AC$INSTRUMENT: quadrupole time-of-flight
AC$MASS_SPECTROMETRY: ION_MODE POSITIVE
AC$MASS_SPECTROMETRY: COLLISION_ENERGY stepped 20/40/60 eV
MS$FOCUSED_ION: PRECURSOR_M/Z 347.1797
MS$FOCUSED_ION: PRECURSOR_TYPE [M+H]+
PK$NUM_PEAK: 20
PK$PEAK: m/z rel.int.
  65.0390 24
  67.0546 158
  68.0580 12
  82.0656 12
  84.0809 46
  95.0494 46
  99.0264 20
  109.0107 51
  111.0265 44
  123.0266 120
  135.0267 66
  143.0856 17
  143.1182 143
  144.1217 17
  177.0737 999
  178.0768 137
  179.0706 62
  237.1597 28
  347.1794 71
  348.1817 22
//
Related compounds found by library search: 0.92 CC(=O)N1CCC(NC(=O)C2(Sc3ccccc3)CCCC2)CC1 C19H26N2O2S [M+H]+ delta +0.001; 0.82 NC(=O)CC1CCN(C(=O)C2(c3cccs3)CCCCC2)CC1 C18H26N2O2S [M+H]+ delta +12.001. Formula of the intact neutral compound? C19H26N2O2S. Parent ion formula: C19H27N2O2S+. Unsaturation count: 8. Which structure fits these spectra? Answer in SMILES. CC(=O)NC1CCN(C(=O)C2(Sc3ccccc3)CCCC2)CC1. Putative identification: N-{1-[1-(phenylsulfanyl)cyclopentanecarbonyl]piperidin-4-yl}acetamide.
